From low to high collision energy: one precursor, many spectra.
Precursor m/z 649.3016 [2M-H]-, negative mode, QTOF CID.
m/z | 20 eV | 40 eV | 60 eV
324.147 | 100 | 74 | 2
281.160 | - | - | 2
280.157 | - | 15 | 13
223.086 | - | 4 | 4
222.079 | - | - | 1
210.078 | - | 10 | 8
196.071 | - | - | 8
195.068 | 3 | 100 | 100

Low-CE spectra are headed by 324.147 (C17H18N5O2-); high-CE spectra are headed by 195.068 (C11H7N4-).
1. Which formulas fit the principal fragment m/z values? 324.147 C17H18N5O2-; 280.157 C16H18N5-; 195.068 C11H7N4-
2. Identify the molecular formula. C17H19N5O2
3. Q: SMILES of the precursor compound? c1ccc(-c2cc(NC(C(=O)O)C(C)CC)n3ncnc3n2)cc1
